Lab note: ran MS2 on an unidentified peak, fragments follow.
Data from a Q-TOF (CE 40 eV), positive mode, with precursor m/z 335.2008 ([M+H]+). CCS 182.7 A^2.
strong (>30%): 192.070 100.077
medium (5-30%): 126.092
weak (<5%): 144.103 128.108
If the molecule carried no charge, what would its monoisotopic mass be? 334.1926. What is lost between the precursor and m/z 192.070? C8H17NO. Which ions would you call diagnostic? 100.077 = methylene-morpholinium. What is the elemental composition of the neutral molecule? C15H30N2O4S. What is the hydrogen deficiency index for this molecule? 2. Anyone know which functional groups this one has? tertiary amine, sulfonamide, morpholine. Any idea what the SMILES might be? CC(C)(C)C1CN(S(=O)(=O)CCCN2CCOCC2)CCO1. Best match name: 2-tert-butyl-4-[3-(morpholin-4-yl)propanesulfonyl]morpholine.
